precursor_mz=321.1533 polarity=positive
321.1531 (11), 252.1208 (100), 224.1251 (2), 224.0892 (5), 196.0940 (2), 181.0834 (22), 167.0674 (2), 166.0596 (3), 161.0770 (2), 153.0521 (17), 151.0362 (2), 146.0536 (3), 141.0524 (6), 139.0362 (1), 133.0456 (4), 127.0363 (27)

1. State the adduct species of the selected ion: [M+H]+
2. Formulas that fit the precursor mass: C16H18F2N4O (+3.6 ppm), C13H22F2N4OS (-6.9 ppm), C11H18F6N4 (+7.7 ppm), C11H21FN6O2S (+9.2 ppm); 34 CHNOPSFCl formulas within 10 ppm
3. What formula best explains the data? C16H18F2N4O
4. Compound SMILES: O=C(CCn1ccnn1)N1CCC(c2cccc(F)c2F)CC1
5. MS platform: Bruker timsTOF Pro 2
6. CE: stepped 20/40/60 eV
7. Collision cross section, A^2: 172.1
